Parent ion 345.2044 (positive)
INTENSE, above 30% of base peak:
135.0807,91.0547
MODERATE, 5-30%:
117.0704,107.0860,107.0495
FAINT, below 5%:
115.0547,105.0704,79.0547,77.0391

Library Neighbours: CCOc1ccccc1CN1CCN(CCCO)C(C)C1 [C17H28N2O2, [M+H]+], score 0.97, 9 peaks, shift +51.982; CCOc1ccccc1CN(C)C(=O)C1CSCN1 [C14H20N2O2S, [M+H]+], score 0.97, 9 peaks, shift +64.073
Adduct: [M+H]+
Neutral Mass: 344.1961
Formula: C17H24N6O2
Fragments: 135.0807 C9H11O+; 117.0704 C9H9+; 107.0860 C8H11+; 107.0495 C7H7O+; 91.0547 C7H7+
Smiles: CCOc1ccccc1CN1CCN(C(=O)Cn2cnnn2)C(C)C1
Instrument: Bruker timsTOF Pro 2
Collision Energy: 40 eV
Ccs: 182.9
